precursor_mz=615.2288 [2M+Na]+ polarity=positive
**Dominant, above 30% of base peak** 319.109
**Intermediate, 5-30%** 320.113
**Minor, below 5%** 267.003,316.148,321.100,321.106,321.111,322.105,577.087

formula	C14H20N2O3S
precursor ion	C28H40N4NaO6S2+
instrument	Bruker timsTOF Pro 2
collision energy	40 eV
ccs	231.8
